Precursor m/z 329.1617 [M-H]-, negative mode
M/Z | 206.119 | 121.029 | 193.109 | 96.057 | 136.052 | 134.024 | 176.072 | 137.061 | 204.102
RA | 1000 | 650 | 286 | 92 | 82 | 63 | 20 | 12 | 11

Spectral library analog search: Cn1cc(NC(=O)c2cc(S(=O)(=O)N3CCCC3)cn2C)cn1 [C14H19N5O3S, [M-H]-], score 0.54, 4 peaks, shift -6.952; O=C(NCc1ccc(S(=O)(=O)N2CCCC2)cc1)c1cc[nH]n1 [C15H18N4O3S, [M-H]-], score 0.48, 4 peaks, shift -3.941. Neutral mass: 330.1692. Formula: C17H22N4O3. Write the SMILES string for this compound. COc1ccc2c(c1)OC(C)(C)CN(C(=O)Nc1cnn(C)c1)C2. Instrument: Bruker timsTOF Pro 2. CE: 20/40/60 eV combined. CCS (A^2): 195.2.
